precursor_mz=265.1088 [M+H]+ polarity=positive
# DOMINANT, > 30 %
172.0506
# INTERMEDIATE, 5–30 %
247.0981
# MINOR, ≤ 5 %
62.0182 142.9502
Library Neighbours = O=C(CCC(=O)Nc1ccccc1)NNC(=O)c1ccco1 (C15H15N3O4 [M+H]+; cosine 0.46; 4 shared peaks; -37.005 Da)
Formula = C15H12N4O
Precursor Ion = C15H13N4O+
Fragments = 247.0981 C15H11N4+, 172.0506 C9H6N3O+
Smiles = O=C(Nc1ccccc1)c1cn[nH]c1-c1ccccn1
Instrument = Orbitrap ID-X
Collision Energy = 30% (normalized)
